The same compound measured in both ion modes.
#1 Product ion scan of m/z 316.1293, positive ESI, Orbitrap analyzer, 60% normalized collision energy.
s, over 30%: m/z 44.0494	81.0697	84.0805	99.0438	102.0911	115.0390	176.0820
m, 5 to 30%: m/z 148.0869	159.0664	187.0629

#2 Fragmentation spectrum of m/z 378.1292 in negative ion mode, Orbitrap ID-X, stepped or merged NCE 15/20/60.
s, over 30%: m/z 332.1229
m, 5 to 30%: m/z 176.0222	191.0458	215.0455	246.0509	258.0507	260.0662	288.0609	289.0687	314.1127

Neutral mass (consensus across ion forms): 333.1326 from 316.1293 as [M+H-H2O]+; 333.1310 from 378.1292 as [M+HCOO]-
Question: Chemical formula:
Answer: C16H19N3O5
Question: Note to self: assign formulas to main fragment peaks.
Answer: from the [M+HCOO]- precursor, 332.1229 C16H18N3O5-; 289.0687 C13H11N3O5-; 260.0662 C12H10N3O4-; 191.0458 C9H7N2O3-; 176.0222 C8H4N2O3-
Question: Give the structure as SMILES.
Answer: COC1=Cc2c(nc3n(c2=O)C(C)C(=O)NC3(O)C(C)C)OC=C1
